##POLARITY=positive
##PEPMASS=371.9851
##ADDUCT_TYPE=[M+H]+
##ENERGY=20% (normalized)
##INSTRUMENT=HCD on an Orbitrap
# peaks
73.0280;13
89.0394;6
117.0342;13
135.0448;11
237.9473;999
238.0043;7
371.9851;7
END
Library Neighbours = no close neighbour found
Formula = C9H11FIN3O4
Fragments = 237.9473 C4H5IN3O+
Class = Nucleosides, nucleotides, and analogues > Pyrimidine nucleosides > Pyrimidine 2-deoxyribonucleosides
Smiles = C1(O)C(CO)OC(n2cc(I)c(N)nc2=O)C1F
Name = Fiacitabine
